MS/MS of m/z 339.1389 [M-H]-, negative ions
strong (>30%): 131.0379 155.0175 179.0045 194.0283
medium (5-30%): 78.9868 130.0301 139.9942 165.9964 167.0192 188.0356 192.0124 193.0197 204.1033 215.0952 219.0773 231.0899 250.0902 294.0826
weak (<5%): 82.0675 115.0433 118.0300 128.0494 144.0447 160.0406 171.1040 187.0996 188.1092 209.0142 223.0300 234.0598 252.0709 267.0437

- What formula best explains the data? C16H24N2O4S
- Tentative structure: CC(C)CC(NC(=O)c1ccc(S(C)(=O)=O)cc1)C(=O)N(C)C
- MS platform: Bruker timsTOF Pro 2
- Which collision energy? 40 eV
- Collision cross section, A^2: 187.8
